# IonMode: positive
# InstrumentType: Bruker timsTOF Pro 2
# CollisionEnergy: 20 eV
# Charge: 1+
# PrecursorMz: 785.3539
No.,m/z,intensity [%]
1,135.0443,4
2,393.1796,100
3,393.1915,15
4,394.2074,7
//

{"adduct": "[2M+H]+", "formula": "C23H24N2O4", "fragments": "393.1796 C23H25N2O4+, 135.0443 C8H7O2+", "diagnostic_ions": "135.0443 = methylenedioxybenzyl or methoxybenzoyl", "groups": "amide, lactam, benzene ring", "smiles": "O=C1CCc2cc(C(=O)N(Cc3ccc4c(c3)OCO4)C3CCCC3)ccc2N1"}
